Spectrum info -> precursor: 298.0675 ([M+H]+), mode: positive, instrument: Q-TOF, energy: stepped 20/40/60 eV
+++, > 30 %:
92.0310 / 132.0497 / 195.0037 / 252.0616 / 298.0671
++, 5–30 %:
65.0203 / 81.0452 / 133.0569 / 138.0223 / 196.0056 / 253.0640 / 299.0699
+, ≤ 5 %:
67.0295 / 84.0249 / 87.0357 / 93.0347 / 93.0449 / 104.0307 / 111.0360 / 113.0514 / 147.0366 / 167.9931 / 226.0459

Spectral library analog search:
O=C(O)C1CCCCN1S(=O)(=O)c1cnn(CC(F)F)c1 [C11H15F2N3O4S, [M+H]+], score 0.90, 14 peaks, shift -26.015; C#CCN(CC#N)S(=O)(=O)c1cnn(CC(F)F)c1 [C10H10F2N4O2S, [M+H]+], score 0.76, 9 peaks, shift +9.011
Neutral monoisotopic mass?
297.0595
Formula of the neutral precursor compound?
C9H13F2N3O4S
Which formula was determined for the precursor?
C9H14F2N3O4S+
Q: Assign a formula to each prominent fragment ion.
252.0616 C8H12F2N3O2S+, 195.0037 C5H5F2N2O2S+, 138.0223 C3H8NO3S+, 81.0452 C4H5N2+, 65.0203 C2H3F2+
Which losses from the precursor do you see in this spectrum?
CH2O2 (formic acid (or H2O + CO)) to 252.0616
Identity:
2-[N-methyl-1-(2,2-difluoroethyl)-1H-pyrazole-4-sulfonamido]propanoic acid
Identify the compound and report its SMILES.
CC(C(=O)O)N(C)S(=O)(=O)c1cnn(CC(F)F)c1
